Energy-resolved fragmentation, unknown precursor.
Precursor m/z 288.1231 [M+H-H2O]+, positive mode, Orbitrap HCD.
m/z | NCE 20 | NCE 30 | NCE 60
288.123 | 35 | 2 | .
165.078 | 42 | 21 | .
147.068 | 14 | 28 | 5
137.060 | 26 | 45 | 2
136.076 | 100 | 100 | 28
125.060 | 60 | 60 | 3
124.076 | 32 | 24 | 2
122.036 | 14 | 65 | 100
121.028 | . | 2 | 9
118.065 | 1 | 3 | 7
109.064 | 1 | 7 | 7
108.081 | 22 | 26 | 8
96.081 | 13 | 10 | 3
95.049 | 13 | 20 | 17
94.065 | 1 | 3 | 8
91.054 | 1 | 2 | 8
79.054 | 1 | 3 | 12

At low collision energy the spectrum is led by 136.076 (C8H10NO+); at high energy, 122.036 (C7H6O2+) takes over.
Q: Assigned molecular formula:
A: C16H19NO5
Q: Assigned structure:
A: COc1ccccc1OCC(=O)NCC(C)(O)c1ccco1
